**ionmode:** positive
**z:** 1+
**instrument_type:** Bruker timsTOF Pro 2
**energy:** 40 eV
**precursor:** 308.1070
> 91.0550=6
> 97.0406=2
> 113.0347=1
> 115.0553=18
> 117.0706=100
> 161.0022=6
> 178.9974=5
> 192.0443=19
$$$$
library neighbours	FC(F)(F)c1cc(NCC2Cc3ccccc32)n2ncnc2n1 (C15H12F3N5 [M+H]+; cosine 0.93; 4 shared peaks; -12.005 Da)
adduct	[M+H]+
neutral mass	307.0991
candidate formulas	C9H20F2NO6P (+0.3 ppm), C12H11F2N7O (+1.3 ppm), C14H17N3O3S (+2.2 ppm), C9H12F3N7O2 (-2.4 ppm), C11H21ClF3NOS (+4.2 ppm); 45 CHNOPSFCl formulas within 10 ppm
formula	C14H17N3O3S
precursor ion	C14H18N3O3S+
diagnostic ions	91.0550 = benzyl/tropylium
smiles	Cc1onc(N)c1S(=O)(=O)N(C)C1CCc2ccccc21
